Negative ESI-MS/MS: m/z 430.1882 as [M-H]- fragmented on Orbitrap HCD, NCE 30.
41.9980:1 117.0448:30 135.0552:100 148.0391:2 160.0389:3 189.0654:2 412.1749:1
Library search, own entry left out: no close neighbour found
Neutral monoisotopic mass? 431.1957
Possible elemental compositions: C18H32F3NO5S (+0.3 ppm), C24H25N5O3 (-0.6 ppm), C16H29N7O5S (+0.9 ppm), C19H26ClN9O (+1.4 ppm), C10H27F5N9O2P (+2.2 ppm); 59 CHNOPSFCl formulas within 5 ppm
From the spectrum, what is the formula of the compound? C24H25N5O3
Which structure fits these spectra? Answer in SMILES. N#Cc1ccc(CN2CCC(NC(=O)CC3NC(=O)c4ccccc4NC3=O)CC2)cc1
